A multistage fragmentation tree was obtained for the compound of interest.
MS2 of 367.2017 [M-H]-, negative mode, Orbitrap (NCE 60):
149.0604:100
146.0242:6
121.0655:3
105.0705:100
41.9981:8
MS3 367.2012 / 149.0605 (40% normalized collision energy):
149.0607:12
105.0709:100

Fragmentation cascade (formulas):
C22H27N2O3-, minus C13H18N2O gives C9H9O2-
FORMULA: C22H28N2O3
SMILES: COc1cccc(C(=O)NN(C(=O)c2cc(C)cc(C)c2)C(C)(C)C)c1C
NAME: Methoxyfenozide
